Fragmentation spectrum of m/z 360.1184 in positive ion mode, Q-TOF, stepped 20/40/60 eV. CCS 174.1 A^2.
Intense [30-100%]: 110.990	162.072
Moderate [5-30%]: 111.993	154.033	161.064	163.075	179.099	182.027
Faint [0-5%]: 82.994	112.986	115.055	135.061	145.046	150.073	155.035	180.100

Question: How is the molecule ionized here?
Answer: [M+H]+
Question: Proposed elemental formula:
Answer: C18H18FN3O2S
Question: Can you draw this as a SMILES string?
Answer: CC(NC(=O)c1cccs1)C(=O)NCCc1c[nH]c2cc(F)ccc12
Question: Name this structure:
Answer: N-[2-(6-fluoro-1H-indol-3-yl)ethyl]-2-[(thiophen-2-yl)formamido]propanamide
